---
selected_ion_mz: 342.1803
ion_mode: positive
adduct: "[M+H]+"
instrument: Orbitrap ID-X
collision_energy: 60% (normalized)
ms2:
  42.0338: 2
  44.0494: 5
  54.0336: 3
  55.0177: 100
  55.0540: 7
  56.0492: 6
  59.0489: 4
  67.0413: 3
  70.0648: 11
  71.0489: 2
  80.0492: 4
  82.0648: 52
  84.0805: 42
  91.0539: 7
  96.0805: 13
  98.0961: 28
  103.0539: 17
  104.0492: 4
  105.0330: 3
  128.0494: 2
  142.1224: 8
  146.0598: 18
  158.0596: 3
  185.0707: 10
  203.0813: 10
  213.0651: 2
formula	C19H23N3O3
fragments	203.0813 C11H11N2O2+; 185.0707 C11H9N2O+; 98.0961 C6H12N+; 96.0805 C6H10N+; 84.0805 C5H10N+; 82.0648 C5H8N+; 70.0648 C4H8N+; 55.0177 C3H3O+
smiles	CCOC1CCCN(C(=O)Cn2cnc(-c3ccccc3)cc2=O)C1
